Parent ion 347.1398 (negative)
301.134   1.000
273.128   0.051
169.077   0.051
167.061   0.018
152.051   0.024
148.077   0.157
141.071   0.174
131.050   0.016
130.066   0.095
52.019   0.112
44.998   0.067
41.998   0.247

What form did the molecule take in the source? [M+HCOO]-. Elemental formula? C20H18N2O. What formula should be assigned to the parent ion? C21H19N2O3-. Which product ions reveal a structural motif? 41.998 = cyanate. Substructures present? amide; benzene ring. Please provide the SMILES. O=C(CCc1ccccc1)NN=Cc1cccc2ccccc12. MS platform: Orbitrap ID-X, MSn scans merged into one pseudo-MS2. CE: NCE 15/20/40/60 merged.
